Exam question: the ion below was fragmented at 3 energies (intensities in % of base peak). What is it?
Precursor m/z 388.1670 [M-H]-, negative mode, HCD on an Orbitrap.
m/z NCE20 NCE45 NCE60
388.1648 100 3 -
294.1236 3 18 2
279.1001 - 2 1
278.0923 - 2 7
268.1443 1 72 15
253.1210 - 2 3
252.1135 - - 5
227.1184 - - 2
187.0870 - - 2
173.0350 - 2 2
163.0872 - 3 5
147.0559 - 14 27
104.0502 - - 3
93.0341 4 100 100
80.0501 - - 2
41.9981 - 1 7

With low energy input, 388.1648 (C23H22N3O3-) is the prominent product ion; with high energy input, 93.0341 (C6H5O-) is.
Fragments	294.1236 C17H16N3O2-, 268.1443 C16H18N3O-, 147.0559 C8H7N2O-, 93.0341 C6H5O-
Formula	C23H23N3O3
Class	Benzenoids > Benzene and substituted derivatives > Anilides
Smiles	Cc1ccc(NC(=O)c2cccc(N(C)C)c2)cc1NC(=O)c1ccc(O)cc1
